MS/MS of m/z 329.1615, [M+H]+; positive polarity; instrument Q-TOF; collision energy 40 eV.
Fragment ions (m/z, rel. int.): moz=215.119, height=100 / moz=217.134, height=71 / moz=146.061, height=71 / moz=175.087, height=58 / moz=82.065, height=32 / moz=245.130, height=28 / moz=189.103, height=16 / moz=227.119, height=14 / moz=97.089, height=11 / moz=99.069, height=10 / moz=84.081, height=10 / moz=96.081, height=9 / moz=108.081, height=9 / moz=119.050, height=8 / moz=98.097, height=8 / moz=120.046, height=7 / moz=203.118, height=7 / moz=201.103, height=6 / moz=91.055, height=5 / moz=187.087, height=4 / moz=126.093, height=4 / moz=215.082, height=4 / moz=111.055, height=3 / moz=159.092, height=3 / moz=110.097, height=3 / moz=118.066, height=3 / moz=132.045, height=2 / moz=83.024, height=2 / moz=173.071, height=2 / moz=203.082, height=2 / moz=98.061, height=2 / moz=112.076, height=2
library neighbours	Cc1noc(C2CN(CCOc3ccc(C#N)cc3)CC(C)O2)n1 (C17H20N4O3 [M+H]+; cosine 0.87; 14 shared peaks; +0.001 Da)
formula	C17H20N4O3
fragments	217.134 C13H17N2O+; 215.119 C13H15N2O+; 175.087 C10H11N2O+; 146.061 C9H8NO+; 82.065 C5H8N+
rdbe	10
groups	tertiary amine; nitrile; benzene ring; morpholine
smiles	Cc1noc(C2CN(CCOc3ccccc3C#N)CC(C)O2)n1
